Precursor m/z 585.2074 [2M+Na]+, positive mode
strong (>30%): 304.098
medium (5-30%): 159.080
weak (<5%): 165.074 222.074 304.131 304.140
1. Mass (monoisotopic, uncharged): 281.1086
2. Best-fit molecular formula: C14H19NO3S
3. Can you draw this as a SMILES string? O=C(O)CCNC(=O)C1(c2cccs2)CCCCC1
4. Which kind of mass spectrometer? Bruker timsTOF Pro 2
5. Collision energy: 60 eV
6. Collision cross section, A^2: 232.9
